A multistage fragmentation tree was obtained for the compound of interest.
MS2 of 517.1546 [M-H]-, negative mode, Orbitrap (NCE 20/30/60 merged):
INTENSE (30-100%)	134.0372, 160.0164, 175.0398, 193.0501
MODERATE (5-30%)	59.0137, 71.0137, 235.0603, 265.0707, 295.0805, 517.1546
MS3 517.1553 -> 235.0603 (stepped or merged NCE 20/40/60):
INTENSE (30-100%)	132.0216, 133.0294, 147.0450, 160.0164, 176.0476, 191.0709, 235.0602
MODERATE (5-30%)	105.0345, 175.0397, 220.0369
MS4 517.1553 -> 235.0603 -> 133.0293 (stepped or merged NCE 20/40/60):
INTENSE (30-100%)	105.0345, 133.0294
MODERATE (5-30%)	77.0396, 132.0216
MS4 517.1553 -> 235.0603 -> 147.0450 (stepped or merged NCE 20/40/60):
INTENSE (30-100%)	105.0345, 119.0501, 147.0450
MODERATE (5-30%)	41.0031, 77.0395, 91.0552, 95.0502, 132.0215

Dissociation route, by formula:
C22H29O14- -(C10H18O9)-> C12H11O5- -(C4H6O3)-> C8H5O2-
C22H29O14- -(C10H18O9)-> C12H11O5- -(C3H4O3)-> C9H7O2-
1. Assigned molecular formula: C22H30O14
2. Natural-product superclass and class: Shikimates and Phenylpropanoids; Phenylpropanoids (C6-C3); Cinnamic acids and derivatives
3. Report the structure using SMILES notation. COc1cc(C=CC(=O)OCC2OC(OC3(CO)OC(CO)C(O)C3O)C(O)C(O)C2O)ccc1O
4. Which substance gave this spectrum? Arillatose B
5. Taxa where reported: Beta vulgaris
